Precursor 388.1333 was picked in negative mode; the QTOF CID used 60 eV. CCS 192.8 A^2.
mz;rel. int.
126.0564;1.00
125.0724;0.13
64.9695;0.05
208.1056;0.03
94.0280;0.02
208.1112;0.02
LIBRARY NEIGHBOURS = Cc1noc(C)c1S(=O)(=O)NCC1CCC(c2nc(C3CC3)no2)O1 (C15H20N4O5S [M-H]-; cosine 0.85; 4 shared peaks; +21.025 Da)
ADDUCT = [M-H]-
CANDIDATE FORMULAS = C19H23N3O4S (-0.9 ppm), C14H30Cl2N3O3P (+1.0 ppm), C21H25Cl2N3 (-5.1 ppm), C16H24ClF4NO3 (+6.4 ppm); 112 CHNOPSFCl formulas within 10 ppm
FORMULA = C19H23N3O4S
SMILES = c1ccc2c(c1)CC(S(=O)(=O)NCC1CCC(c3nc(C4CC4)no3)O1)C2
